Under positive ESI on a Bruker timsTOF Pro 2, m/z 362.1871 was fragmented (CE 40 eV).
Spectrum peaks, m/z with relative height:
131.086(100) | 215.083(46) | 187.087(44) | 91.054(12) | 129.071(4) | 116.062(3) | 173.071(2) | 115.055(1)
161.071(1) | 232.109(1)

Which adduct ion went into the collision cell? [M+H]+
Q: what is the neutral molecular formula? C22H23N3O2
Deduced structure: O=C(CCCc1nc2ccccc2c(=O)[nH]1)NC1CCCc2ccccc21
